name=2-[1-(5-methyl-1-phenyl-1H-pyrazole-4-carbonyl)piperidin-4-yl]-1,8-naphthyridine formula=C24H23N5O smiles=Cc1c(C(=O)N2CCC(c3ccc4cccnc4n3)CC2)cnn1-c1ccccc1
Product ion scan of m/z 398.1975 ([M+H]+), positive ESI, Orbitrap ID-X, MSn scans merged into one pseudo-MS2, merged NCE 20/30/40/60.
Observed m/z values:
STRONG [above 30% of base peak]: [168.0682 169.0760 185.0709 197.1072 240.1131]
MEDIUM [5-30%]: [63.0229 77.0384 89.0385 95.0490 115.0541 116.0494 118.0650 130.0650 141.0572 181.0760 398.1971]
